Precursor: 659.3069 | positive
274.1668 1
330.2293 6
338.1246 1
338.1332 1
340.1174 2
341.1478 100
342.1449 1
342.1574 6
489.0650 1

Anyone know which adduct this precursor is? [2M+Na]+
Determine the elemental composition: C17H22N2O4
MS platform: Bruker timsTOF Pro 2
CE: stepped 20/40/60 eV
CCS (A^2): 234.4
